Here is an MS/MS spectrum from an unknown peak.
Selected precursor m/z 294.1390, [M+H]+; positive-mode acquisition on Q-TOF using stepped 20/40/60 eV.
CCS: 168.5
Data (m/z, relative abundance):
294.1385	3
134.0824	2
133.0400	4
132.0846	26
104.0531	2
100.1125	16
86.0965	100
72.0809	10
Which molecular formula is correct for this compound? C13H19N5OS. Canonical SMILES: CCN(CC)CCSc1nnnn1-c1ccc(O)cc1.
